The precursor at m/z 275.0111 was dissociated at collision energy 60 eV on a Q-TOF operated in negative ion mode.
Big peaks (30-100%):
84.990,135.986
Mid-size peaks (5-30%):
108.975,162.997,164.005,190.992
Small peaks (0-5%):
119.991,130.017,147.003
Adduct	[M-H]-
Formula	C10H7F3N2O2S
Rdbe	7
Smiles	CC(=O)Nc1nc2ccc(OC(F)(F)F)cc2s1
